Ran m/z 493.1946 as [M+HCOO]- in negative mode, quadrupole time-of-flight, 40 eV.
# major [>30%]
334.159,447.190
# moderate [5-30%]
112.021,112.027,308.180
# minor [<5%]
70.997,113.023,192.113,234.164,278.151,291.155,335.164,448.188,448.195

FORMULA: C22H32N4O2S2
GROUPS: amide, thiazole
SMILES: Cc1nc(CC(=O)NCC2(C)CC(NC(=O)Cc3csc(C)n3)CC(C)(C)C2)cs1
